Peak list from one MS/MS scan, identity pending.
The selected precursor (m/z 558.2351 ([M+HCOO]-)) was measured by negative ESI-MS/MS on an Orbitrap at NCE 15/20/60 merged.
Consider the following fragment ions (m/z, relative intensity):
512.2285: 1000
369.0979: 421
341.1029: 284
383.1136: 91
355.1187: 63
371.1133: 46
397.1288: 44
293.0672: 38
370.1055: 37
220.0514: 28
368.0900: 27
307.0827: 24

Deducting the [M+HCOO]- adduct from the precursor gives 558.2351 - 44.9982 = 513.2369 Da.
formula_candidates=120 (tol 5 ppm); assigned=C29H31N5O4; error=-1.4 ppm; rdbe=17
The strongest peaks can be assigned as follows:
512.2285 C29H30N5O4-, loss of formic acid from the adduct (CH2O2)
397.1288 C23H17N4O3-, loss of C7H15NO3
383.1136 C22H15N4O3-, loss of C8H17NO3
371.1133 C21H15N4O3-, loss of C9H17NO3
369.0979 C21H13N4O3-, loss of C9H19NO3
Candidate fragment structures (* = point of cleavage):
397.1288 *COc1cc2ncnc(Nc3ccc(NC(=O)c4ccccc4)cc3)c2cc1OC
383.1136 *Oc1cc2ncnc(Nc3ccc(NC(=O)c4ccccc4)cc3)c2cc1OC
371.1133 *Oc1cc2ncnc(Nc3ccc(NC(=O)c4ccccc4)cc3)c2cc1O*
369.0979 *Oc1cc2ncnc(Nc3ccc(NC(=O)c4ccccc4)cc3)c2cc1O*
Ontology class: Anilides
It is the C29H31N5O4 compound drawn as COc1cc2c(Nc3ccc(NC(=O)c4ccccc4)cc3)ncnc2cc1OCCCN1CCOCC1.
Remember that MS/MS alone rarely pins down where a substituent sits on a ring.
